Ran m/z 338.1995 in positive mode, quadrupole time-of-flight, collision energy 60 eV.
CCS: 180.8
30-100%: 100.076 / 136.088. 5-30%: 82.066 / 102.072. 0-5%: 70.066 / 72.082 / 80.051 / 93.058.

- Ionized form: [M+H]+
- Monoisotopic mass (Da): 337.1914
- Precursor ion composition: C16H25FN5O2+
- Assign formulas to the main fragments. 102.072 C5H9FN+, 100.076 C5H10NO+, 82.066 C5H8N+, 70.066 C4H8N+
- The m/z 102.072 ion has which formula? C5H9FN+
- From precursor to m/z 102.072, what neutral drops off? C11H16N4O2
- Telltale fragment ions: 100.076 = methylene-morpholinium; 70.066 = pyrrolinium (proline/pyrrolidine immonium)
- Which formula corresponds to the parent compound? C16H24FN5O2
- Sum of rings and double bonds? 7
- Does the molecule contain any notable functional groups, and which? amide, tertiary amine, morpholine, pyrrolidine
- SMILES: O=C(C1CC(F)CN1Cc1nnc2n1CCCC2)N1CCOCC1
